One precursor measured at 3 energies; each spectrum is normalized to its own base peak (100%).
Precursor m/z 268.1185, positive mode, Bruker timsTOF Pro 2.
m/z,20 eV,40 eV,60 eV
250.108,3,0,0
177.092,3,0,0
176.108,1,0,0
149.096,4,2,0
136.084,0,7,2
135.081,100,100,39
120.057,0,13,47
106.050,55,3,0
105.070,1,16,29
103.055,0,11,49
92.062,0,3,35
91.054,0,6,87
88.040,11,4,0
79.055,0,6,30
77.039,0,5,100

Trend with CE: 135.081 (C9H11O+) dominant early, 77.039 (C6H5+) dominant late.
Ionization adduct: [M+H]+. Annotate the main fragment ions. 135.081 C9H11O+, 120.057 C8H8O+, 106.050 C3H8NO3+, 105.070 C8H9+, 103.055 C8H7+, 92.062 C7H8+, 91.054 C7H7+, 88.040 C3H6NO2+. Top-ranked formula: C13H17NO5. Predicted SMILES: C(=O)(Cc1ccc(C)c(OC)c1)NC(CO)C(=O)O. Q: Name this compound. (2S)-3-hydroxy-2-[2-(3-methoxy-4-methylphenyl)acetamido]propanoic acid.
